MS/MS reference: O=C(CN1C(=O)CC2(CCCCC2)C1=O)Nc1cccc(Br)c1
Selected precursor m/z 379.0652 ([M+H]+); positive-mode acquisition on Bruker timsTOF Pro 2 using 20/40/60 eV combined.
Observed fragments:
mz,intensity
379.066,7
208.097,37
180.103,100
152.107,35
124.112,3
123.081,12
109.102,22
109.065,8
107.086,3
95.086,40
93.070,2
81.070,4
79.055,3
67.054,8
CCS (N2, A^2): 187.0
